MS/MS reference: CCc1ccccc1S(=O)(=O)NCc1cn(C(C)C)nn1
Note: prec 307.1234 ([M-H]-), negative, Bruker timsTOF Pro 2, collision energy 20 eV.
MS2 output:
m/z (Th);Abundance;Annotation
110.0720;4.2;C5H8N3-
169.0329;39.6;C8H9O2S-
184.0435;55.1;C8H10NO2S-
194.0280;6.8;
235.0553;11.3;
279.1173;18.3;
307.1235;100.0;C14H19N4O2S-
